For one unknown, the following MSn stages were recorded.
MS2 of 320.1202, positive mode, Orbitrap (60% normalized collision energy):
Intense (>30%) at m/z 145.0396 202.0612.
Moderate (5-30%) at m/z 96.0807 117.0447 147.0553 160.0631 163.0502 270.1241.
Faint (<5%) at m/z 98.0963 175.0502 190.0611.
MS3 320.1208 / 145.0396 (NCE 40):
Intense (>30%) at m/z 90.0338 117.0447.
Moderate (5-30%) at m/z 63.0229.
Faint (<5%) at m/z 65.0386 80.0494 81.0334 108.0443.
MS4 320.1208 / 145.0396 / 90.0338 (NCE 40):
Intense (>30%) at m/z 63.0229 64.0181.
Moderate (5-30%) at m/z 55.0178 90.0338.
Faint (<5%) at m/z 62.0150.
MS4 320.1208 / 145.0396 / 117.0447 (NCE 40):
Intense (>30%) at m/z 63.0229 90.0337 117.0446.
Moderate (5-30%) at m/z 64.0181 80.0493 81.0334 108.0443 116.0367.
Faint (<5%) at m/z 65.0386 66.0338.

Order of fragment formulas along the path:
C16H16F2N3O2+, minus C8H11F2NO gives C8H5N2O+, minus C2HNO gives C6H4N+
C16H16F2N3O2+, minus C8H11F2NO gives C8H5N2O+, minus CO gives C7H5N2+
What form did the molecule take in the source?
[M+H]+
Which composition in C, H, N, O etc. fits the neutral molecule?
C16H15F2N3O2
Any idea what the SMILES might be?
O=C(c1cc2ccncc2c(=O)[nH]1)N1CCC2(CC1)CC2(F)F
